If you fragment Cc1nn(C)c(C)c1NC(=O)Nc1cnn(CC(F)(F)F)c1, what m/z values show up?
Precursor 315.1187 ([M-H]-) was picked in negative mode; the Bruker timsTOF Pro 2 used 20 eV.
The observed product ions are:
Ion m/z;relative abundance;Annotation
117.026;4;
144.037;7;C5H4F2N3-
150.067;13;C7H8N3O-
163.012;9;
164.044;100;C5H5F3N3-
170.017;29;C6H2F2N3O-
190.023;25;C6H3F3N3O-
315.119;21;C12H14F3N6O-
